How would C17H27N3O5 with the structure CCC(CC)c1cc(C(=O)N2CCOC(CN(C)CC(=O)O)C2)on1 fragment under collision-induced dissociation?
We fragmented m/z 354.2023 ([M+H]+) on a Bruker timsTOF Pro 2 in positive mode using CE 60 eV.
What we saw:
**s, >30%** 68.013, 70.065, 74.059, 82.065, 100.076, 128.071
**m, 5-30%** 80.049, 84.080, 98.060, 102.055, 108.044, 109.051, 138.091, 139.051
**w, <5%** 67.040, 68.049
CCS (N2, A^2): 188.5
